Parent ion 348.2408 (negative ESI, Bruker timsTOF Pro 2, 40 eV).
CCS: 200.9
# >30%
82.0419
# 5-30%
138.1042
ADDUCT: [M-H]-
FORMULA: C18H31N5O2
FRAGMENTS: 138.1042 C7H12N3-, 82.0419 C3H4N3-
GROUPS: tertiary amine; urea; piperidine; pyrazole
SMILES: n1(C(C)(C)C)nccc1NC(=O)NC1CCN(CC2CCOC2)CC1
